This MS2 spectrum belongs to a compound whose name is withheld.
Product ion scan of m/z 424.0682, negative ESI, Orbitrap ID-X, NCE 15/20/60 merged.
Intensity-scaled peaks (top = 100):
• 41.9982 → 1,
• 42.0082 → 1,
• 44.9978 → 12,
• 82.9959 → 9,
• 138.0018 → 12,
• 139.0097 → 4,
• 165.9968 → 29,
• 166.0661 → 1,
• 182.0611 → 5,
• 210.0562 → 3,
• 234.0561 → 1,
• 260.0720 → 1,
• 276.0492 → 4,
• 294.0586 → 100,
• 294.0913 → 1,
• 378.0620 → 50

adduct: [M+HCOO]-
formula: C21H17NO2S2
smiles: O=C(NCC(O)(c1ccsc1)c1cccs1)c1cccc2ccccc12
